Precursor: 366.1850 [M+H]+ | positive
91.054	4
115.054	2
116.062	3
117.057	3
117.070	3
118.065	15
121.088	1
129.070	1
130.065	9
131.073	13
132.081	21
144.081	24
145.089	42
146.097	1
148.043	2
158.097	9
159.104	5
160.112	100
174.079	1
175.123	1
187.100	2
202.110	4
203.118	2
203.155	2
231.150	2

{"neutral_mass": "365.1773", "candidate_formulas": "C18H27N3O3S (+1.1 ppm), C16H29FNO5P (+2.7 ppm), C14H26F2N5O2P (-4.1 ppm); 25 CHNOPSFCl formulas within 5 ppm", "formula": "C18H27N3O3S", "fragments": "160.112 C11H14N+, 145.089 C10H11N+, 144.081 C10H10N+", "smiles": "CN(C)c1ccc(C2(C(=O)NCCN3CCS(=O)(=O)CC3)CC2)cc1", "instrument": "Orbitrap ID-X", "collision_energy": "NCE 60%"}
